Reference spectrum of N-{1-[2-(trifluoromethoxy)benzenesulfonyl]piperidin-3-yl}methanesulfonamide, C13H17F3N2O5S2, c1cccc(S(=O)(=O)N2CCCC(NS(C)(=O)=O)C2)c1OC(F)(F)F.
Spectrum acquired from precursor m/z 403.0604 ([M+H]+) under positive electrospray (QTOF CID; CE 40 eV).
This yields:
**Intense (> 30 %)** 95.0296	224.9830 [C7H4F3O3S+]
**Moderate (5–30 %)** 111.0250	123.0359	151.0433	158.0181	158.9922	226.9808	234.0030 [C8H6F2NO3S+]	254.0094 [C8H7F3NO3S+]	308.0564 [C12H13F3NO3S+]
**Faint (≤ 5 %)** 82.0656 [C5H8N+]	83.0725 [C5H9N+]	161.0216
Ion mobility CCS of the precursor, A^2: 170.7
